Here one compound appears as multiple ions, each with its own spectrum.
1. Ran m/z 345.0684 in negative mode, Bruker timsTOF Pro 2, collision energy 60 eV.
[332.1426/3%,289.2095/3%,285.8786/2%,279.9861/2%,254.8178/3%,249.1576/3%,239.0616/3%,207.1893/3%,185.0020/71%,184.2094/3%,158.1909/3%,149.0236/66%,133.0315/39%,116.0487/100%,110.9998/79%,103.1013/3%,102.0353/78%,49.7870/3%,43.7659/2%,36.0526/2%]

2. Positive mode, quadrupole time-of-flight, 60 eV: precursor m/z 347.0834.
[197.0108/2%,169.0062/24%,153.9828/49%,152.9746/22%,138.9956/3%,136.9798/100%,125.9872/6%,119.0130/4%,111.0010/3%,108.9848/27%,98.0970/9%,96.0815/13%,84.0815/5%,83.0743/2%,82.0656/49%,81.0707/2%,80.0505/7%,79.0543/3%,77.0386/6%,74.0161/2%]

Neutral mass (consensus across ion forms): 346.0757 from 345.0684 as [M-H]-; 346.0761 from 347.0834 as [M+H]+
- Anyone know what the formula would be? C14H19ClN2O4S
- What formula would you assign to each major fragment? from the [M+H]+ precursor, 98.0970 C6H12N+; 96.0815 C6H10N+; 82.0656 C5H8N+; 80.0505 C5H6N+; 77.0386 C6H5+
- Proposed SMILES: COC(=O)c1ccc(S(=O)(=O)NCC2CCCNC2)cc1Cl
- Common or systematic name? methyl 2-chloro-4-{[(piperidin-3-yl)methyl]sulfamoyl}benzoate
